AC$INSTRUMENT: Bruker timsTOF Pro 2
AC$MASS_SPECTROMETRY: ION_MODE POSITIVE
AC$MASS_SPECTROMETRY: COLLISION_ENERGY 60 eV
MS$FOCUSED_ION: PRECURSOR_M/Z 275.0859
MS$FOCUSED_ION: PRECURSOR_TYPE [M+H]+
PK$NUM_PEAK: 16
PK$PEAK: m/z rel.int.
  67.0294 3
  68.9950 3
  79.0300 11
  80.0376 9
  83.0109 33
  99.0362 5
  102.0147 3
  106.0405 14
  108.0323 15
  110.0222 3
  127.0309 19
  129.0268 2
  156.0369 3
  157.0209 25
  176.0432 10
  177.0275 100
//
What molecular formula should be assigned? C9H9F3N6O
Candidate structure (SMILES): O=C(NCc1c[nH]nn1)c1ccn(CC(F)(F)F)n1
